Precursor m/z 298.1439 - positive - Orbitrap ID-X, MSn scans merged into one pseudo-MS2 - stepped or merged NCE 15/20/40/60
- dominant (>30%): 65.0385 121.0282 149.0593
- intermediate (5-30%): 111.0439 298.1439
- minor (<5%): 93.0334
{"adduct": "[M+H-H2O]+", "candidate_formulas": "C18H21NO4 (+0.4 ppm), C16H23F2NOS (+1.1 ppm), C19H17N5 (-3.8 ppm); 17 CHNOPSFCl formulas within 5 ppm", "formula": "C18H21NO4", "fragments": "149.0593 C9H9O2+; 121.0282 C7H5O2+; 65.0385 C5H5+", "groups": "amide; alcohol; benzene ring; furan", "smiles": "N(CC(O)(c1ccco1)C1CC1)C(=O)c1ccc(OCC)cc1"}
